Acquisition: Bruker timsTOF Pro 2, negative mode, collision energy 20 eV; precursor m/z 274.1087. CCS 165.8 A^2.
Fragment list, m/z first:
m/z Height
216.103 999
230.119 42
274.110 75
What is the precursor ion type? [M-H]-
What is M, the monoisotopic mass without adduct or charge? 275.1158
Q: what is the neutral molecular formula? C15H17NO4
Fragment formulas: 230.119 C14H16NO2-, 216.103 C13H14NO2-
Neutral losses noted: CO2 (carbon dioxide) to 230.119
Structure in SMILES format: O=C(O)COc1cccc(C(=O)NCC2CC=CC2)c1
